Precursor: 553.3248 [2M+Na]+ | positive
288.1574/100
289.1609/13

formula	C15H23NO3
instrument	Bruker timsTOF Pro 2
collision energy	40 eV
ccs	245.1
